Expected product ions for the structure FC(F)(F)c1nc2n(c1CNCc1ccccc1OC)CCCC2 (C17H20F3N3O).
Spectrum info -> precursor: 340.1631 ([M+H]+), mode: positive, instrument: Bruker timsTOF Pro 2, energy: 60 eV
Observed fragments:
mz: [203.079, 175.048, 162.041, 91.055, 188.056, 183.073, 163.058, 123.029, 134.084, 133.076, 186.053, 149.033, 176.056, 80.050, 166.047, 168.050]
I: [100.0, 46.2, 25.0, 16.7, 16.5, 14.9, 11.3, 7.7, 7.2, 6.4, 5.7, 5.7, 5.3, 4.0, 3.4, 3.2]
annotation: ["C9H10F3N2+", "C7H6F3N2+", "C6H5F3N2+", "C7H7+", "C8H7F3N2+", "C9H9F2N2+", null, null, "C8H10N2+", "C8H9N2+", "C9H7F3N+", "C5H4F3N2+", "C7H7F3N2+", null, "C9H6F2N+", "C8H6F2N2+"]
CCS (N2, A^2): 175.7
